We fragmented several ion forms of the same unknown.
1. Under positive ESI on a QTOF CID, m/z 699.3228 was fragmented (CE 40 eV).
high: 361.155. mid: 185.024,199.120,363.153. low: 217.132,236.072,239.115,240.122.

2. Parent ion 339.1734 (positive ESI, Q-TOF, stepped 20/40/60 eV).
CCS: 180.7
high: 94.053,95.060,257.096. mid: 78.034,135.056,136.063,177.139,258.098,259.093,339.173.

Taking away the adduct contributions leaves 338.1668 from 699.3228 as [2M+Na]+; 338.1661 from 339.1734 as [M+H]+.
{"formula": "C17H26N2O3S", "fragments": "from the [M+H]+ precursor, 257.096 C11H17N2O3S+, 135.056 C7H7N2O+, 95.060 C5H7N2+, 94.053 C5H6N2+, 78.034 C5H4N+", "smiles": "CC(C)CS(=O)(=O)CC(=O)n1ccccc1=NC1CCCCC1", "name": "1-[2-(cyclohexylimino)-1,2-dihydropyridin-1-yl]-2-(2-methylpropanesulfonyl)ethan-1-one"}
